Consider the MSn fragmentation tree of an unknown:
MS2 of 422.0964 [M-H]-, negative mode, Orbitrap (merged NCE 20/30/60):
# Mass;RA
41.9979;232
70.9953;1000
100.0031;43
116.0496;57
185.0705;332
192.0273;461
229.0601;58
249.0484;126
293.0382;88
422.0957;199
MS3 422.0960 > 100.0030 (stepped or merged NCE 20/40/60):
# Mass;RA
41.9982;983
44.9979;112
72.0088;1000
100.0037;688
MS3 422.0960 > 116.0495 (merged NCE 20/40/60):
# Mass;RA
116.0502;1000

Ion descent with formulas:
C22H17FN3O3S- -(C19H15FN2S)-> C3H2NO3-
Formula: C22H18FN3O3S
Smiles: c1[nH]c2ccccc2c1CC(NC(=O)c1sc(-c2ccccc2F)nc1C)C(=O)O
